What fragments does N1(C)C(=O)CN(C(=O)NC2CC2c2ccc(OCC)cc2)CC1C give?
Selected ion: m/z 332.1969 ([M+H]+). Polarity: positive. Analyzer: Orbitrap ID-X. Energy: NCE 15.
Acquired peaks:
strong (>30%): 127.087 [C6H11N2O+] 129.102 [C6H13N2O+] 135.080 [C9H11O+] 161.096 [C11H13O+] 332.197 [C18H26N3O3+]
medium (5-30%): 133.065 [C9H9O+] 149.096 [C10H13O+] 170.093 [C7H12N3O2+] 184.108 [C8H14N3O2+] 204.102 [C12H14NO2+]
weak (<5%): 101.107 [C5H13N2+] 107.049 [C7H7O+]
